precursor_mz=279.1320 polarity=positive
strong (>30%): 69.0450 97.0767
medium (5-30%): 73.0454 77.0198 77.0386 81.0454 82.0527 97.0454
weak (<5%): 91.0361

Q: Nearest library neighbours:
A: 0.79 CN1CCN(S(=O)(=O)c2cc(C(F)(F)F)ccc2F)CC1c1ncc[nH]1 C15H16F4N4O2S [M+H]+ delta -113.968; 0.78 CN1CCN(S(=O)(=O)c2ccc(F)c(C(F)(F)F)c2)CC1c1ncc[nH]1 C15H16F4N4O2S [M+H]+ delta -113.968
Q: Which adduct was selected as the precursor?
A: [M+H]+
Q: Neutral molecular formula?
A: C12H17F3N2O2
Q: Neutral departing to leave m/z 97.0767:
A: C7H9F3O2
Q: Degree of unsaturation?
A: 4
Q: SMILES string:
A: CCc1cnn(C(C)(CCCC(F)(F)F)C(=O)O)c1
Q: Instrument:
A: Bruker timsTOF Pro 2
Q: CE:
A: 60 eV
Q: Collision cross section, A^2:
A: 156.9
